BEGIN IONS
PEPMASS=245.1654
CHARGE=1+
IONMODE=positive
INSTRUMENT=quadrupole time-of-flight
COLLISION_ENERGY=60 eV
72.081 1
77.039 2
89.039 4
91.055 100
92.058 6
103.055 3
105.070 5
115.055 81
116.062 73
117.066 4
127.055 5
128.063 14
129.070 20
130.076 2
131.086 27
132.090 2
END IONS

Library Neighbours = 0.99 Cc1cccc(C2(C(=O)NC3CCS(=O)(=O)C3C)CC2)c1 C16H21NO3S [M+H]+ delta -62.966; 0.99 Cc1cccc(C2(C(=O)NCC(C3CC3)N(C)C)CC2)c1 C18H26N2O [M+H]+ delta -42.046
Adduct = [M+H]+
Formula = C15H20N2O
Precursor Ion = C15H21N2O+
Fragments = 116.062 C9H8+, 115.055 C9H7+, 91.055 C7H7+
Diagnostic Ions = 91.055 = benzyl/tropylium; 77.039 = phenyl
Groups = urea, benzene ring
Smiles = C=CCN(C)C(=O)NC1CCc2c(C)cccc21
Name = 3-methyl-1-(4-methyl-2,3-dihydro-1H-inden-1-yl)-3-(prop-2-en-1-yl)urea
